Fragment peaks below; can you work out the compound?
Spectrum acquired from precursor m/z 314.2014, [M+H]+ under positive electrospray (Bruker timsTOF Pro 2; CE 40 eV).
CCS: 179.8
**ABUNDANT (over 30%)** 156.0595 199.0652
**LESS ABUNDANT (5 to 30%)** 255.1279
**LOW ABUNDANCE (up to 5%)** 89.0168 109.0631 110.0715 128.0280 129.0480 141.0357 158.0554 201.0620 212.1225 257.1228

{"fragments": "255.1279 C11H19N4OS+; 212.1225 C10H18N3S+; 199.0652 C7H11N4OS+; 156.0595 C6H10N3S+; 128.0280 C4H6N3S+", "formula": "C14H27N5OS", "groups": "urea, thioether", "smiles": "N(C(=O)NCCCc1nnc(SC)n1CC(C)C)C(C)C", "name": "1-{3-[4-(2-methylpropyl)-5-(methylsulfanyl)-4H-1,2,4-triazol-3-yl]propyl}-3-(propan-2-yl)urea"}
